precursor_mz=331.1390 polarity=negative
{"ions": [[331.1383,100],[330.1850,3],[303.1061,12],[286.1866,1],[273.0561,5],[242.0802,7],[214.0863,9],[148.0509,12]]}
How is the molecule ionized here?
[M-H]-
Formula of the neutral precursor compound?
C14H19F3N4O2
What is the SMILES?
CCOc1ccc(N2CCCC(C(=O)NCC(F)(F)F)C2)nn1
MS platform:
Bruker timsTOF Pro 2
Collision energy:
stepped 20/40/60 eV
CCS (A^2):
188.2
